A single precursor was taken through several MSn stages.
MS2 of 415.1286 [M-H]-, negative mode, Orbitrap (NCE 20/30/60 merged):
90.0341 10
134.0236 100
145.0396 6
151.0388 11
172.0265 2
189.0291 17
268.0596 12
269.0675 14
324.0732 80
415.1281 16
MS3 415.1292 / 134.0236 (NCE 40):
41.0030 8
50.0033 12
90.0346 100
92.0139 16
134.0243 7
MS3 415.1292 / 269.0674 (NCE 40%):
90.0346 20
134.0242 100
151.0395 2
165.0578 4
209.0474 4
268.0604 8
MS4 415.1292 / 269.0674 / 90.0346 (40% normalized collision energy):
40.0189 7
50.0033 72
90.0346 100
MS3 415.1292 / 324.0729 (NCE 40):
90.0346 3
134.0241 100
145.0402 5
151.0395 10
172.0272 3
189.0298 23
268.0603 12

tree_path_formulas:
C24H19N2O5-, minus C7H7 gives C17H12N2O5-
formula: C24H20N2O5
smiles: COC(=O)c1ccc(Oc2cn[nH]c2-c2ccc(OCc3ccccc3)cc2O)cc1
name: methyl 4-({3-[4-(benzyloxy)-2-hydroxyphenyl]-1H-pyrazol-4-yl}oxy)benzoate
